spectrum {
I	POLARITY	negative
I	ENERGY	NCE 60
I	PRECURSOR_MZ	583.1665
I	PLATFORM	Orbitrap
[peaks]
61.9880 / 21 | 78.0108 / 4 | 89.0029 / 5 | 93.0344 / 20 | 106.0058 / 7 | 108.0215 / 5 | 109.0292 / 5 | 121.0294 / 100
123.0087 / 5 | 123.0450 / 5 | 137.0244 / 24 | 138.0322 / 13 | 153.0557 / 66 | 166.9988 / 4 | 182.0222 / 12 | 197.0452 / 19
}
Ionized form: [M-H]-. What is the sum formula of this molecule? C26H32O15. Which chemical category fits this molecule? Phenylpropanoids and polyketides > Tannins > Hydrolyzable tannins. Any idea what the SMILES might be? COc1cc(C(=O)OCC2(O)COC(OC3C(Oc4ccc(O)cc4)OC(CO)C(O)C3O)C2O)cc(OC)c1O. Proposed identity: Seguinoside F.
